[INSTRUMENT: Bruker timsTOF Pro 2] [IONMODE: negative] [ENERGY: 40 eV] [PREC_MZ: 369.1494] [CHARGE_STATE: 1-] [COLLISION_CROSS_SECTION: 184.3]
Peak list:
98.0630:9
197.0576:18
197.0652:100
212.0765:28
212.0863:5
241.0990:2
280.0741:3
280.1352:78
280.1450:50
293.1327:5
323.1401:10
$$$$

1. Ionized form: [M+HCOO]-
2. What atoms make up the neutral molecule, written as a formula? C16H24N2O3S
3. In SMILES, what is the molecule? CC1CN(S(=O)(=O)c2ccc(C(C)(C)C)cc2)CC1C(N)=O
